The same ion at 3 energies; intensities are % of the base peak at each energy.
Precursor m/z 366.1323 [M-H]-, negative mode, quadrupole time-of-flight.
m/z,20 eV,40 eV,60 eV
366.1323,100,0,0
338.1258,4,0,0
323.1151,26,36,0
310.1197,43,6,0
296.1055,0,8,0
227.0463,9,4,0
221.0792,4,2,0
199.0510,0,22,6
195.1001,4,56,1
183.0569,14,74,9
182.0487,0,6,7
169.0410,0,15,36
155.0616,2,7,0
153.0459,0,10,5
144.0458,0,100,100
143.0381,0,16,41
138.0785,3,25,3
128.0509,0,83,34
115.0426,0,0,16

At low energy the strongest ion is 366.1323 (C17H16N7O3-), but at high energy 144.0458 (C9H6NO-) outgrows it.
Elemental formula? C17H17N7O3. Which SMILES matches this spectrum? O=C(NCC(=O)N1CCC(c2nn[nH]n2)C1)c1cnc2ccccc2c1O. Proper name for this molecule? 4-hydroxy-N-{2-oxo-2-[3-(2H-1,2,3,4-tetrazol-5-yl)pyrrolidin-1-yl]ethyl}quinoline-3-carboxamide.
